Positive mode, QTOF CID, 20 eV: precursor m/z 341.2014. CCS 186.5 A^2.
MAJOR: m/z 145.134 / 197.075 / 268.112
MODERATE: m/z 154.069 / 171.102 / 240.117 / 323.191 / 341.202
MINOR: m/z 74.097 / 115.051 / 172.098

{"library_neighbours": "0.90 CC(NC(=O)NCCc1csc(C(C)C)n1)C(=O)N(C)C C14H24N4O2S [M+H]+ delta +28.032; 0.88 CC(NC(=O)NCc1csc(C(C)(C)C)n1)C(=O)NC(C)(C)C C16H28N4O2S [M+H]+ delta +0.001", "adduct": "[M+H]+", "candidate_formulas": "C16H34ClO3P (+2.1 ppm), C16H28N4O2S (+2.4 ppm), C14H33N2O3PS (-2.4 ppm), C18H29ClN2O2 (+7.0 ppm), C20H30ClFO (-8.2 ppm); 34 CHNOPSFCl formulas within 10 ppm", "formula": "C16H28N4O2S", "fragments": "268.112 C12H18N3O2S+; 240.117 C11H18N3OS+; 197.075 C9H13N2OS+; 171.102 C7H13N3O2+; 145.134 C7H17N2O+", "name": "N-(butan-2-yl)-2-({[(2-tert-butyl-1,3-thiazol-4-yl)methyl]carbamoyl}amino)propanamide", "smiles": "CCC(C)NC(=O)C(C)NC(=O)NCc1csc(C(C)(C)C)n1"}
